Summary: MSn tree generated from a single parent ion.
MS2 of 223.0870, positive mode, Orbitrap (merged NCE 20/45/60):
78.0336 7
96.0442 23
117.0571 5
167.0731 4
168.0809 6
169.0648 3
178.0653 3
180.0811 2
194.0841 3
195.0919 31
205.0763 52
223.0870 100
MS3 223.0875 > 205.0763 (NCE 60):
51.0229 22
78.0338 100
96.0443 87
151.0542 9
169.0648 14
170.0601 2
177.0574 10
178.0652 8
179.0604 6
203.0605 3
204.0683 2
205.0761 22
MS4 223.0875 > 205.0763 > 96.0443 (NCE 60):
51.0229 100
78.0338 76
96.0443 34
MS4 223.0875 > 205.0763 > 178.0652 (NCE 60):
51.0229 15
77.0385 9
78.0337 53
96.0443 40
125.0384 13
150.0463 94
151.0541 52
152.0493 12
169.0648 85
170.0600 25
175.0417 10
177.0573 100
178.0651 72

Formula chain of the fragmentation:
C14H11N2O+ -(H2O)-> C14H9N2+ -(CHN)-> C13H8N+
{"adduct": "[M+H]+", "formula": "C14H10N2O", "class": "Indolines", "smiles": "O=C1Nc2ccccc2C1=Cc1ccccn1"}
